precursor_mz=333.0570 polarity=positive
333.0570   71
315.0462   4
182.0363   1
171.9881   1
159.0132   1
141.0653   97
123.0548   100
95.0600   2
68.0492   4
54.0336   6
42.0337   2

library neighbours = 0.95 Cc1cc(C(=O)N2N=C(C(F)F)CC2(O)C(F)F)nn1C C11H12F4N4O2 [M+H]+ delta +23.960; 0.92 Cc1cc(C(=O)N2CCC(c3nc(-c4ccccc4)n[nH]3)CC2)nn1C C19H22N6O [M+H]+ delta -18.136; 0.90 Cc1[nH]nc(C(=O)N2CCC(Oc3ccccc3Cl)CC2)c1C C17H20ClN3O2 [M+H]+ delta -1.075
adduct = [M+H]+
neutral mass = 332.0499
formula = C15H13ClN4OS
fragments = 315.0462 C15H12ClN4S+; 123.0548 C6H7N2O+
neutral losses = H2O (water) to 315.0462
smiles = Cc1cn(C)nc1C(=O)Nc1nc(-c2ccc(Cl)cc2)cs1
instrument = Orbitrap ID-X
collision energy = stepped or merged NCE 20/30/60
